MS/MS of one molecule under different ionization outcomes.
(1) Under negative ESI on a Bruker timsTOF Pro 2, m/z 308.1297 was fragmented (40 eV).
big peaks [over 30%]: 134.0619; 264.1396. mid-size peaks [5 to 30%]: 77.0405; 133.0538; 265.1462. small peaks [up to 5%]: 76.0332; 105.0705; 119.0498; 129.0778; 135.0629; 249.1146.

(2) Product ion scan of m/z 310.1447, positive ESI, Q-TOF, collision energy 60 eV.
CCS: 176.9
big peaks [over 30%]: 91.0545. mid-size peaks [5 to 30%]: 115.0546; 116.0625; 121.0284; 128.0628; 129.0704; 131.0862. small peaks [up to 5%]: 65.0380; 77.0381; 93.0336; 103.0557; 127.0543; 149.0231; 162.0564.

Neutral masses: 309.1370 from 308.1297 as [M-H]-, 309.1374 from 310.1447 as [M+H]+.
What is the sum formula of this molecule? C19H19NO3. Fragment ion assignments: from the [M-H]- precursor, 264.1396 C18H18NO-; 134.0619 C8H8NO-; 133.0538 C8H7NO-; 77.0405 C6H5-; 76.0332 C6H4-. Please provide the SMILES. CN(C(=O)c1ccc(C(=O)O)cc1)C1CCc2ccccc2C1.
